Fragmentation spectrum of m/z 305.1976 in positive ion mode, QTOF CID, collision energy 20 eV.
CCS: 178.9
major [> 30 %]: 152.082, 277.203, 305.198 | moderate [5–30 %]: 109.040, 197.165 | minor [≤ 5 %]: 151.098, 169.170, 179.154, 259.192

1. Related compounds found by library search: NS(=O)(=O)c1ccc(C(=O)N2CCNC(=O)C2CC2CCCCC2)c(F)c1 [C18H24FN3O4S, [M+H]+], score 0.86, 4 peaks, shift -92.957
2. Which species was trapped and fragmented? [M+H]+
3. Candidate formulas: C16H24N4O2 (+1.3 ppm), C14H29N2O3P (-4.1 ppm), C15H28O6 (+5.7 ppm), C13H28N4O2S (-9.8 ppm); 12 CHNOPSFCl formulas within 10 ppm
4. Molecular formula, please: C16H24N4O2
5. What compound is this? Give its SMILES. Cc1nc(C(=O)N2CCNC(=O)C2CC2CCCCC2)c[nH]1
